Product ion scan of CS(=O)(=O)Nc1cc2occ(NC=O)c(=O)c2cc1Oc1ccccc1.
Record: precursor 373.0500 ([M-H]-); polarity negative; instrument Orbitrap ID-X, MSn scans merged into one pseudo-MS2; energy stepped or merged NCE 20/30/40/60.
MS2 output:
92.050 (0.063)
190.038 (0.169)
265.061 (0.167)
267.076 (0.900)
293.056 (0.112)
294.064 (0.126)
295.071 (1.000)
373.049 (0.301)
